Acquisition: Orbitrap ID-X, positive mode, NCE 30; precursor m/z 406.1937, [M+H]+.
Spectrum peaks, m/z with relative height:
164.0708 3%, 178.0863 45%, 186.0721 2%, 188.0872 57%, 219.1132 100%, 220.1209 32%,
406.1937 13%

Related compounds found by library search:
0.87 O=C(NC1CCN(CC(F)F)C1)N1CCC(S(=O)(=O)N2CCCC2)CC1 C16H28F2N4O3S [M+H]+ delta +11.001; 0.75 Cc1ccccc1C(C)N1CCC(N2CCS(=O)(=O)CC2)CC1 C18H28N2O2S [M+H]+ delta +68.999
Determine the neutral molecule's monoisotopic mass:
405.1853
Candidate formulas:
C13H27ClF3N7O2 (-0.6 ppm), C16H26ClF2N7O (+2.2 ppm), C18H26F3N3O4 (-2.8 ppm), C24H24FN3O2 (+2.9 ppm), C13H32N3O9P (-2.9 ppm); 52 CHNOPSFCl formulas within 5 ppm
Elemental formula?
C24H24FN3O2
Proposed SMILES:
Fc1ccc(-c2cncc(CN3CCN(c4cccc5c4OCCO5)CC3)c2)cc1
Compound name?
Adoprazine
